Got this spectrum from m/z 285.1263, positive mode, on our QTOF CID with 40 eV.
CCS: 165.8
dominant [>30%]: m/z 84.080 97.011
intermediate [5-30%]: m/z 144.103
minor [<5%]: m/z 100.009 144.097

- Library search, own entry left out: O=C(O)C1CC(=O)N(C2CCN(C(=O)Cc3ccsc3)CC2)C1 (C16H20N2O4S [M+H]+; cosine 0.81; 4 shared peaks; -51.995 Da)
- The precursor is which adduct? [M+H]+
- Candidate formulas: C11H22F2N2S2 (-0.8 ppm), C13H20N2O3S (-1.5 ppm), C15H21ClO3 (+3.9 ppm), C10H19ClF2N4O (-8.9 ppm); 30 CHNOPSFCl formulas within 10 ppm
- What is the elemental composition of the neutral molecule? C13H20N2O3S
- Which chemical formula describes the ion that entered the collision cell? C13H21N2O3S+
- Annotate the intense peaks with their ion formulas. 144.103 C7H14NO2+; 97.011 C5H5S+; 84.080 C5H10N+
- Sum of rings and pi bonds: 5
- Report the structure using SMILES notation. COCC(=O)NC(C(=O)NCc1ccsc1)C(C)C
